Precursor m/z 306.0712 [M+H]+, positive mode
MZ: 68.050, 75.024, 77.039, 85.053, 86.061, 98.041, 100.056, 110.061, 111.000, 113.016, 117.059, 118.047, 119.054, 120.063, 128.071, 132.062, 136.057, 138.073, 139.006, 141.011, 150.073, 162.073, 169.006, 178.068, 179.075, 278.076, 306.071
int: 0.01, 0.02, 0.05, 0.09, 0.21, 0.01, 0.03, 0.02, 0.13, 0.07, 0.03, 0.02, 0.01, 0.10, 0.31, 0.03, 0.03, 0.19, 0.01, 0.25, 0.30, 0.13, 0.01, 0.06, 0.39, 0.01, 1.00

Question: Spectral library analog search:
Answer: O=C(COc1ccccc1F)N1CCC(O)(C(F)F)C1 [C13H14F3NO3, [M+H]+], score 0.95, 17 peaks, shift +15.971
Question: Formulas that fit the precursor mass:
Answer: C13H14ClF2NO3 (+2.9 ppm), C7H17Cl2N5O4 (-6.0 ppm), C15H13FNO3P (+7.3 ppm), C8H12ClF4N5O (-8.9 ppm), C11H16FN3O2S2 (-9.4 ppm); 56 CHNOPSFCl formulas within 10 ppm
Question: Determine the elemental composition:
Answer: C13H14ClF2NO3
Question: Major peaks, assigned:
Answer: 179.075 C7H11F2NO2+; 150.073 C6H10F2NO+; 141.011 C7H6ClO+; 128.071 C6H10NO2+; 86.061 C4H8NO+
Question: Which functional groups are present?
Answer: amide, alcohol, benzene ring, pyrrolidine, aryl chloride
Question: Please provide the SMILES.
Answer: O=C(COc1ccc(Cl)cc1)N1CCC(O)(C(F)F)C1
Question: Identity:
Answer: 2-(4-chlorophenoxy)-1-[3-(difluoromethyl)-3-hydroxypyrrolidin-1-yl]ethan-1-one
Question: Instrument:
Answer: Bruker timsTOF Pro 2
Question: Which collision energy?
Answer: stepped 20/40/60 eV
Question: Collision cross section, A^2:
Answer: 170.6
